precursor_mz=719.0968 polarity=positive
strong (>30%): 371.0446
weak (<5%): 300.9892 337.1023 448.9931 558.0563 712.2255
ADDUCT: [2M+Na]+
NEUTRAL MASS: 348.0544
FORMULA: C17H11F3N2OS
SMILES: s1cc(C(=O)Nc2ccccc2C(F)(F)F)nc1-c1ccccc1
INSTRUMENT: Bruker timsTOF Pro 2
COLLISION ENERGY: 20 eV
CCS: 240.0
